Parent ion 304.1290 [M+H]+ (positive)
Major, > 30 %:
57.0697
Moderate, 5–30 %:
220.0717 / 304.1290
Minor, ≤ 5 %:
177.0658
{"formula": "C15H17N3O4", "smiles": "CC(C)(C)C(=O)Nc1nnc(-c2ccc3c(c2)OCCO3)o1", "instrument": "Orbitrap ID-X", "collision_energy": "NCE 30%"}
